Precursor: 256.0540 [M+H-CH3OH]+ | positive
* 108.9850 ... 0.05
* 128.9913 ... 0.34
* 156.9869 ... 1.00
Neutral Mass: 287.0724
Formula: C13H15ClFNO3
Precursor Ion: C12H12ClFNO2+
Fragments: 156.9869 C7H3ClFO+; 128.9913 C6H3ClF+
Groups: ester, amide, methoxy, benzene ring, aryl fluoride, aryl chloride
Smiles: COC(=O)C(C)(C)CNC(=O)c1cccc(F)c1Cl
Name: methyl 3-[(2-chloro-3-fluorophenyl)formamido]-2,2-dimethylpropanoate
Instrument: Bruker timsTOF Pro 2
Collision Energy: 40 eV
Ccs: 160.0
